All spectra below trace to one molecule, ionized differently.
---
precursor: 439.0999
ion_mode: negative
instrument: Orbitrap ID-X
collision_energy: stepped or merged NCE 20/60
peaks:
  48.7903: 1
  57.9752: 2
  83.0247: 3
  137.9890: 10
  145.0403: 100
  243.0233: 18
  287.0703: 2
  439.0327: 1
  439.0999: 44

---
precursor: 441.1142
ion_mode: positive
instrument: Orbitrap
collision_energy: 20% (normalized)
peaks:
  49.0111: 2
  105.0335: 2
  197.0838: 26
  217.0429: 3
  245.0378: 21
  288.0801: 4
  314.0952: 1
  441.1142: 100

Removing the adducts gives 440.1072 from 439.0999 as [M-H]-, 440.1069 from 441.1142 as [M+H]+.
- What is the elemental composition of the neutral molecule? C22H21ClN4O2S
- What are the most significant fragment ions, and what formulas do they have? from the [M+H]+ precursor, 288.0801 C14H14N3O2S+, 245.0378 C12H9N2O2S+, 217.0429 C11H9N2OS+, 197.0838 C10H14ClN2+
- SMILES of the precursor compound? O=C(Nc1nc(CC(=O)N2CCN(c3ccccc3Cl)CC2)cs1)c1ccccc1
